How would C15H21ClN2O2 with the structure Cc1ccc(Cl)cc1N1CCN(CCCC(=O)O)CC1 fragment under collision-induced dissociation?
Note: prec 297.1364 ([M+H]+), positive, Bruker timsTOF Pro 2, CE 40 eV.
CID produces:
168.0584 100 (C9H11ClN+)
208.0772 60
87.0445 37 (C4H7O2+)
133.0892 37 (C9H11N+)
112.0764 33 (C6H10NO+)
118.0657 18 (C8H8N+)
132.0818 16 (C9H10N+)
211.1008 13 (C11H16ClN2+)
CCS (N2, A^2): 172.6
